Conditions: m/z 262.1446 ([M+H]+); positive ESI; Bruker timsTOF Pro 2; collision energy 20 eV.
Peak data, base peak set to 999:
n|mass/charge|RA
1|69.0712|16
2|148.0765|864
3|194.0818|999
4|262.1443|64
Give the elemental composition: C15H19NO3. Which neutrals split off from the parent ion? C5H8 (isoprene (C5H8)) to 194.0818. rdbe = 7. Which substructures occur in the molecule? carboxylic acid, tertiary amine, benzene ring, prenyl. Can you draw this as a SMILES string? CC(C)=CCN1CCOc2ccccc2C1C(=O)O.
